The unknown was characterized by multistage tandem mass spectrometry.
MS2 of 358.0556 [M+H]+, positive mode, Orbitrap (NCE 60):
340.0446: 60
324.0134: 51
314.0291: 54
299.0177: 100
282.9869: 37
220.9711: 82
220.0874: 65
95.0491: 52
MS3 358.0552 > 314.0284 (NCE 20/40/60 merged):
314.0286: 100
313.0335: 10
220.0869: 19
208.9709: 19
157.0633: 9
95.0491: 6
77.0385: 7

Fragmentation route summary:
C17H17BrN3O+ -(C2H4O)-> C15H13BrN3+
{"formula": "C17H16BrN3O", "smiles": "CN(CCO)c1nc(-c2ccccc2)c2cc(Br)ccc2n1"}
